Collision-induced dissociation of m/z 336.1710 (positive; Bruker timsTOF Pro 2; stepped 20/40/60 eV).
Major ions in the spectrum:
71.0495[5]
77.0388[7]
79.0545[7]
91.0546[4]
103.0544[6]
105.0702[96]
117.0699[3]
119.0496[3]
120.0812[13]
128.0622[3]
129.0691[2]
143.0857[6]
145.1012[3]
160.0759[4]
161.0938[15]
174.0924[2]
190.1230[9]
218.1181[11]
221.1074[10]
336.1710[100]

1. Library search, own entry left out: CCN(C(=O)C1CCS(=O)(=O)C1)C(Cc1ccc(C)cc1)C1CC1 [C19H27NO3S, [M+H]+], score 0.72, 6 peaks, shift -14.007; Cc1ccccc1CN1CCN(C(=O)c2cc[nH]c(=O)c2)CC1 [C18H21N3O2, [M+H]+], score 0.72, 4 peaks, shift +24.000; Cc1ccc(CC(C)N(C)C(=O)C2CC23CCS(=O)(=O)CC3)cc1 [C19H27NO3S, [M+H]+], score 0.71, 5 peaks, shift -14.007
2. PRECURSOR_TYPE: [M+H]+
3. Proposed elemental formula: C20H21N3O2
4. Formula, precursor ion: C20H22N3O2+
5. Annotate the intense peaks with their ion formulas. 221.1074 C15H13N2+, 218.1181 C13H16NO2+, 190.1230 C12H16NO+, 120.0812 C8H10N+, 105.0702 C8H9+
6. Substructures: amide, benzene ring, imidazole
7. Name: N-({3-[(1H-1,3-benzodiazol-1-yl)methyl]phenyl}methyl)oxolane-2-carboxamide
8. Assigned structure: O=C(NCc1cccc(Cn2cnc3ccccc32)c1)C1CCCO1
